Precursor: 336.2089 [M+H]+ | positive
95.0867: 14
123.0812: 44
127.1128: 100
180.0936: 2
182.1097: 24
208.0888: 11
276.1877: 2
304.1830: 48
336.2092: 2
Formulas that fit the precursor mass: C15H27F2N3O3 (-1.3 ppm), C18H26FN3O2 (+2.1 ppm), C13H27ClFN7 (+4.7 ppm), C21H25N3O (+5.6 ppm), C16H25F4N3 (+9.4 ppm); 22 CHNOPSFCl formulas within 10 ppm
From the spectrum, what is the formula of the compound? C18H26FN3O2
Composition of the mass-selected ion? C18H27FN3O2+
Structure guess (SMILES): COC1(C(=O)N2CCN(c3cccc(F)n3)CC2)CCCCCC1
Compound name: 1-(6-fluoropyridin-2-yl)-4-(1-methoxycycloheptanecarbonyl)piperazine
Which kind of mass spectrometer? Bruker timsTOF Pro 2
Collision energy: 20 eV
CCS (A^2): 179.6
